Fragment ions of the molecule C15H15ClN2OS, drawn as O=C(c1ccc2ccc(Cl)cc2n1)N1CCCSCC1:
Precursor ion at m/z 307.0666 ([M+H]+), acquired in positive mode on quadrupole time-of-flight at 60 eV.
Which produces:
162.0109 | 100; 127.0425 | 23; 126.0347 | 14; 135.0004 | 5; 154.0409 | 5; 99.0238 | 3
